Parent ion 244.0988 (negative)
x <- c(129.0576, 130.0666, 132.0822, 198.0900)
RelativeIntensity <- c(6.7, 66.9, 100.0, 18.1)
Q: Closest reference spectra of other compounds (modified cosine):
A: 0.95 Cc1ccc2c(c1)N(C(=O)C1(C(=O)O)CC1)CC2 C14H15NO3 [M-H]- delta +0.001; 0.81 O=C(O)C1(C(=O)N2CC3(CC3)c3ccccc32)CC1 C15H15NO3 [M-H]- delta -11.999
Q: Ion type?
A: [M-H]-
Q: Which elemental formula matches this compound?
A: C14H15NO3
Q: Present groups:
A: carboxylic acid; amide; benzene ring
Q: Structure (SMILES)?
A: Cc1cccc2c1CCN2C(=O)C1(C(=O)O)CC1
Q: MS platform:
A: Bruker timsTOF Pro 2
Q: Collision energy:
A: 20/40/60 eV combined
Q: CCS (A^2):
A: 223.1
